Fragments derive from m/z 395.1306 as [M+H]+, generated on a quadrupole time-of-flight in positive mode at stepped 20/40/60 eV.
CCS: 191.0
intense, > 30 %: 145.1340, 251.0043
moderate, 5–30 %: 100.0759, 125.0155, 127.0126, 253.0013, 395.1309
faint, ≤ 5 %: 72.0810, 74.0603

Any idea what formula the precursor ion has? C18H24ClN4O2S+. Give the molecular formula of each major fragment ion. 251.0043 C11H8ClN2OS+; 145.1340 C7H17N2O+; 125.0155 C7H6Cl+; 100.0759 C5H10NO+; 72.0810 C4H10N+. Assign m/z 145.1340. C7H17N2O+. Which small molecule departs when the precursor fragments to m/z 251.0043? C7H16N2O. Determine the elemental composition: C18H23ClN4O2S. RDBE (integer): 9. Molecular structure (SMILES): O=C(Nc1ncc(Cc2ccccc2Cl)s1)N1CCOC(CN(C)C)C1.
